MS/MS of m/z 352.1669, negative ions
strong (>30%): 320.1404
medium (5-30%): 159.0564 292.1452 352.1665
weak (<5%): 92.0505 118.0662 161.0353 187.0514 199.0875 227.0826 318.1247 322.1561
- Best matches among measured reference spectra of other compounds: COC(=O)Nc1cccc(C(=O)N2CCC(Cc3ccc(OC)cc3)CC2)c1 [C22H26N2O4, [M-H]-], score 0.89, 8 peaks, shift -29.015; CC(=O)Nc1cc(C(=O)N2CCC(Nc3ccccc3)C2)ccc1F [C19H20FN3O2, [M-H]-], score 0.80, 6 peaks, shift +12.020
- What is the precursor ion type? [M-H]-
- Which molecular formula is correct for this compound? C20H23N3O3
- Top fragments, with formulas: 320.1404 C19H18N3O2-; 292.1452 C18H18N3O-; 159.0564 C9H7N2O-
- SMILES: COC(=O)Nc1cccc(C(=O)N2CCC(Cc3cccnc3)CC2)c1
- Which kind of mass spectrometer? Bruker timsTOF Pro 2
- CE: stepped 20/40/60 eV
- CCS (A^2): 187.2
